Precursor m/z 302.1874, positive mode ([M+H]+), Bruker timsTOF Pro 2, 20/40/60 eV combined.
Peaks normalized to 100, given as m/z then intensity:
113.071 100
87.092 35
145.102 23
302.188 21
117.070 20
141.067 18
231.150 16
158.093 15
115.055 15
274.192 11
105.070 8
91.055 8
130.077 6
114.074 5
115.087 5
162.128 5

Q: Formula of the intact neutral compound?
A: C17H23N3O2
Q: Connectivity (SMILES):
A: O=C(NCC1(c2ccccc2C)CC1)N1CCNC(=O)C1C
